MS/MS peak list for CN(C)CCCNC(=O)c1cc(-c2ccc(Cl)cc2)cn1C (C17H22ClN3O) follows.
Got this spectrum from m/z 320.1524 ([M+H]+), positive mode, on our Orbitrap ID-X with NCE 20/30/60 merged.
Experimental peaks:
58.0648 : 5
86.0960 : 3
96.0440 : 4
118.0649 : 6
121.0756 : 3
129.1019 : 34
190.0416 : 10
198.1024 : 4
218.0367 : 100
275.0947 : 57
320.1514 : 41
